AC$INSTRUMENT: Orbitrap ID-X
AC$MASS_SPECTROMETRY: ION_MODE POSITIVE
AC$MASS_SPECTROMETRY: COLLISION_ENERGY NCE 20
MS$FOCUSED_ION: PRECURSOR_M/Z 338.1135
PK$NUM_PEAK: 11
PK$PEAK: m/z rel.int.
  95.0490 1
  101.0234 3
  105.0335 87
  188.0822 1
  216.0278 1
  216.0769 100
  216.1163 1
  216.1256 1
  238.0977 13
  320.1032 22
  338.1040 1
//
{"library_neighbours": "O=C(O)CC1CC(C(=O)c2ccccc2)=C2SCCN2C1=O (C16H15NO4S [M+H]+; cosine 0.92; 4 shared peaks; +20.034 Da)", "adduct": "[M+H]+", "formula": "C18H15N3O4", "fragments": "320.1032 C18H14N3O3+, 238.0977 C14H12N3O+, 216.0769 C11H10N3O2+, 105.0335 C7H5O+", "smiles": "O=C(O)CCC(=O)Nc1ccc2c(cnn2C(=O)c2ccccc2)c1"}
